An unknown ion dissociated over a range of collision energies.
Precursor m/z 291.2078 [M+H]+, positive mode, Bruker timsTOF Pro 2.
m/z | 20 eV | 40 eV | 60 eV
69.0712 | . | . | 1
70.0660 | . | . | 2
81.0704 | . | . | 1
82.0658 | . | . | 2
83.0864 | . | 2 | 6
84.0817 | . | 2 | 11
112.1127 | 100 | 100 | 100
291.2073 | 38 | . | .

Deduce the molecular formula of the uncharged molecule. C17H26N2O2. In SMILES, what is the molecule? COc1ccc(C)cc1NC(=O)CCN1CCCCC1C.
